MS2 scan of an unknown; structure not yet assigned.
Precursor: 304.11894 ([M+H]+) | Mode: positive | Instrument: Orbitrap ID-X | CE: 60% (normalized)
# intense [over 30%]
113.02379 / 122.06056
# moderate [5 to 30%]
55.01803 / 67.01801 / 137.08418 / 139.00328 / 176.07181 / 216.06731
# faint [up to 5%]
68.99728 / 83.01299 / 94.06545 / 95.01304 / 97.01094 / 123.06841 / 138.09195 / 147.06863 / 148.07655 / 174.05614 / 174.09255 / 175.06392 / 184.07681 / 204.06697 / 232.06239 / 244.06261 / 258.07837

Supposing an [M+H]+ ion, M works out to 304.11894 - 1.0073 = 303.1117 Da.
Formula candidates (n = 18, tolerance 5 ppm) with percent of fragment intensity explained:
C13H18FNO6 -0.5 ppm, 92%
C9H17N7O3S +1.0 ppm, 95%
C16H17NO5 +3.3 ppm, 99%
C14H19F2NO2S +4.0 ppm, 96%
The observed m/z 244.06261 matches C13H10NO4+, which is contained in C16H17NO5 and absent from C14H19F2NO2S.
C16H17NO5 (+3.3 ppm, RDBE 9) gives the best fit to the product ions.
With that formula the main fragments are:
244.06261 C13H10NO4+, loss of C3H8O
216.06731 C12H10NO3+, loss of C4H8O2
139.00328 C6H3O4+, loss of C10H15NO
137.08418 C8H11NO+, loss of C8H7O4
122.06056 C7H8NO+, loss of C9H10O4
113.02379 C5H5O3+, loss of C11H13NO2
67.01801 C4H3O+, loss of C12H15NO4
Output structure CCOc1coc(C(=O)Nc2cc(C)ccc2OC)cc1=O, formula C16H17NO5.
